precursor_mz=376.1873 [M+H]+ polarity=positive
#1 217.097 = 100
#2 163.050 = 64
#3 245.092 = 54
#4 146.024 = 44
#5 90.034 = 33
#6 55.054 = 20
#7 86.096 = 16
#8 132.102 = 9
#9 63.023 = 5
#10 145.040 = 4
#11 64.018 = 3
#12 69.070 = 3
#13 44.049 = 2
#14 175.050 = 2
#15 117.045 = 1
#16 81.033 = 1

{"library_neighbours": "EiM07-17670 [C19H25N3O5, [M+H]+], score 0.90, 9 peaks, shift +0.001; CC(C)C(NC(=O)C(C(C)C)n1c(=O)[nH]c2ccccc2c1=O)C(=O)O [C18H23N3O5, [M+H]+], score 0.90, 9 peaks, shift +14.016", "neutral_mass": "375.1794", "formula": "C19H25N3O5", "fragments": "245.092 C13H13N2O3+, 217.097 C12H13N2O2+, 163.050 C8H7N2O2+, 146.024 C8H4NO2+, 132.102 C6H14NO2+, 86.096 C5H12N+, 63.023 C5H3+, 55.054 C4H7+", "diagnostic_ions": "86.096 = leucine/isoleucine immonium", "smiles": "CCC(C)C(NC(=O)C(C(C)C)n1c(=O)[nH]c2ccccc2c1=O)C(=O)O", "name": "EiM07-17671", "instrument": "Orbitrap ID-X, MSn scans merged into one pseudo-MS2", "collision_energy": "merged NCE 15/20/40/60"}
